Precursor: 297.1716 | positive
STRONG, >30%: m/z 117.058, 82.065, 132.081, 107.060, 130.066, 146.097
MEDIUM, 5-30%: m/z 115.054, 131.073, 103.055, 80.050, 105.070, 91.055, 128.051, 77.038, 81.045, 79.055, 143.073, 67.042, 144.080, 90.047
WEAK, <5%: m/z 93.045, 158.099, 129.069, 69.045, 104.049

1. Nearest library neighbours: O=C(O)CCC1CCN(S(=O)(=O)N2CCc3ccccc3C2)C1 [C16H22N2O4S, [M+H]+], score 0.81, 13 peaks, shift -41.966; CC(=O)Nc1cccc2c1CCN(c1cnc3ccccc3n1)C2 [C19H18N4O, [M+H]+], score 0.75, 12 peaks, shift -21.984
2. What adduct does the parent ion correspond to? [M+H]+
3. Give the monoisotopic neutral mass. 296.1637
4. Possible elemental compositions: C17H20N4O (+2.1 ppm), C13H25FO6 (+2.7 ppm), C17H28S2 (+3.6 ppm), C14H24N4OS (-9.3 ppm), C14H30ClO2P (-9.7 ppm); 20 CHNOPSFCl formulas within 10 ppm
5. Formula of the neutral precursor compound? C17H20N4O
6. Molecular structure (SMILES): CC(C(=O)N1CCc2ccccc21)N1CC(n2cccn2)C1
7. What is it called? 1-(2,3-dihydro-1H-indol-1-yl)-2-[3-(1H-pyrazol-1-yl)azetidin-1-yl]propan-1-one
8. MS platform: Bruker timsTOF Pro 2
9. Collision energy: 60 eV
10. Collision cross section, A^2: 173.2
